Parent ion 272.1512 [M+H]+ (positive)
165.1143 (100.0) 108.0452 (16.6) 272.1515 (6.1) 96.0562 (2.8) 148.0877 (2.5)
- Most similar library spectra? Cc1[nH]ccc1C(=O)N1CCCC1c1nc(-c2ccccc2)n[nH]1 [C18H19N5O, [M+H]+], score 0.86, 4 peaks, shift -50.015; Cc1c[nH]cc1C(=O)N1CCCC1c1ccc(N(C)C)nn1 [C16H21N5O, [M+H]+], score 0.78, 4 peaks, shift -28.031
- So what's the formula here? C14H17N5O
- Fragment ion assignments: 165.1143 C8H13N4+, 108.0452 C6H6NO+
- What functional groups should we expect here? amide, pyrrolidine
- Structural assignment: Cc1[nH]ccc1C(=O)N1CCCC1c1ccc(N)nn1
- Which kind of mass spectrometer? Bruker timsTOF Pro 2
- Collision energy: 20 eV
- CCS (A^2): 162.8
